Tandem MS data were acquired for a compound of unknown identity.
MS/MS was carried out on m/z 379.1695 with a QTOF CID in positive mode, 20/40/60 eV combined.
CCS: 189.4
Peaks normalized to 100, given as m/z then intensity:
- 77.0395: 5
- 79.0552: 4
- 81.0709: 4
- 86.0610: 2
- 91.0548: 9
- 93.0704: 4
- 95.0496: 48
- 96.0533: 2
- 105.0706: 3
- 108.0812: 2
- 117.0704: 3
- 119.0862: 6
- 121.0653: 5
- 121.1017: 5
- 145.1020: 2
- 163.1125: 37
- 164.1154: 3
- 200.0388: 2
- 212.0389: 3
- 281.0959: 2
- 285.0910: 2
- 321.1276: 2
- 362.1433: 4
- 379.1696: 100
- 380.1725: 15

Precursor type [M+H]+; M(neutral) = 379.1695 - 1.0073 = 378.1622 Da.
Candidate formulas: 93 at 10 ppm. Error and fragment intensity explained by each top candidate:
C12H26N8O2S2 +0.6 ppm, 90%
C16H27FN2O5S -0.7 ppm, 89%
C17H20F2N6O2 +1.7 ppm, 90%
C19H26N2O4S +2.4 ppm, 90%
C11H22N8O7 +2.9 ppm, 90%
Both C19H26N2O4S and C11H22N8O7 account for the product ions equally. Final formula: C19H26N2O4S (+2.4 ppm, RDBE 8).
Going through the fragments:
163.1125 C11H15O+, loss of C8H12N2O3S
121.1017 C9H13+, loss of C10H14N2O4S
121.0653 C8H9O+, loss of C11H18N2O3S
119.0862 C9H11+, loss of C10H16N2O4S
95.0496 C6H7O+, loss of C13H20N2O3S
91.0548 C7H7+, loss of C12H20N2O4S
77.0395 C6H5+, loss of C13H22N2O4S; phenyl
Verdict: Cc1ccc(C2CCCCCN2CCOc2ccc(S(N)(=O)=O)cc2)o1 (formula C19H26N2O4S).
